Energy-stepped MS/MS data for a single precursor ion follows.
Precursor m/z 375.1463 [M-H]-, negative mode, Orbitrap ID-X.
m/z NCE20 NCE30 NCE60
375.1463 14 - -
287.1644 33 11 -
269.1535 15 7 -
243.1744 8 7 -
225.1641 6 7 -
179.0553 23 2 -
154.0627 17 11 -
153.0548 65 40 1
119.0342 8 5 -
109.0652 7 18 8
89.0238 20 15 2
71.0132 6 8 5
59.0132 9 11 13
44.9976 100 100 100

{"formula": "C20H24O7", "smiles": "CC(=CC=CC1(C)OC(=O)C23CC=C(C(=O)O)CCC2(O)C1CC3)C(=O)O", "name": "Demethoxydeacetoxypseudolaric acid b"}
